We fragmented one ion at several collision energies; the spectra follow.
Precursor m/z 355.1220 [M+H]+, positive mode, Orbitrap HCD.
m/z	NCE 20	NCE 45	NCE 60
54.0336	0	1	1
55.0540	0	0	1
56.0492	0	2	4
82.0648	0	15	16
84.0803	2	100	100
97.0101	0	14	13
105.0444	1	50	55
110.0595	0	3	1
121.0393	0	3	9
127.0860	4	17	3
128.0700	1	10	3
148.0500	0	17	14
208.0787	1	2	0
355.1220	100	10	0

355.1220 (C18H19N4O2S+) dominates at low energy and 84.0803 (C5H10N+) at high energy.
1. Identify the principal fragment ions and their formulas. 148.0500 C7H6N3O+, 105.0444 C6H5N2+, 97.0101 C5H5S+, 84.0803 C5H10N+, 82.0648 C5H8N+
2. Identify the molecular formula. C18H18N4O2S
3. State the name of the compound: 1-{2-[3-(PYRIDIN-4-YL)-1,2,4-OXADIAZOL-5-YL]PIPERIDIN-1-YL}-2-(THIOPHEN-3-YL)ETHAN-1-ONE
4. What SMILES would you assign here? O=C(Cc1ccsc1)N1CCCCC1c1nc(-c2ccncc2)no1
